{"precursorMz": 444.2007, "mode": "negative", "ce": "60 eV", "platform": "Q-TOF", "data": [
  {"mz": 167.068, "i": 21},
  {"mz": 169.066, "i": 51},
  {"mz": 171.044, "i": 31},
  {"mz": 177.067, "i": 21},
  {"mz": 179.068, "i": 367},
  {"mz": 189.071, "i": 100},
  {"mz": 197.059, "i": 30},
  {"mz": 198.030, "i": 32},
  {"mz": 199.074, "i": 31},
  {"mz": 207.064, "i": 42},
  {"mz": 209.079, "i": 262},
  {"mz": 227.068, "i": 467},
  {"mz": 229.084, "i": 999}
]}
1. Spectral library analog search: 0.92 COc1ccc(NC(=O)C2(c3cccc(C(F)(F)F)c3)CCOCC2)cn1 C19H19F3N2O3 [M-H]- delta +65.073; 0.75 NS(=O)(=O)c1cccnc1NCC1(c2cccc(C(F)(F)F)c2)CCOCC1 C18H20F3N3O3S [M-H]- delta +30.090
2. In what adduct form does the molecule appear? [M+HCOO]-
3. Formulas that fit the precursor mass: C21H28F3NO3 (+0.9 ppm), C17H27F2N7S (+2.1 ppm), C14H34ClN7S2 (+4.8 ppm), C21H34ClNO2S (+6.6 ppm); 70 CHNOPSFCl formulas within 10 ppm
4. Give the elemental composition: C21H28F3NO3
5. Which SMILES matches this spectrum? CC(C(=O)NCC1(c2cccc(C(F)(F)F)c2)CCOCC1)C1CCOCC1
